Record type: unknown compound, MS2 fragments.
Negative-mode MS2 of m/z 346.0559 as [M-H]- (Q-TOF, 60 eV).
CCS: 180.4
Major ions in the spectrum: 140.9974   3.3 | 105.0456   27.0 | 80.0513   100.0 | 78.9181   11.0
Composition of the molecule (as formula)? C16H18BrN3O. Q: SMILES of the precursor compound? Cc1[nH]ccc1C(=O)NC1CCN(c2ccccc2Br)C1.
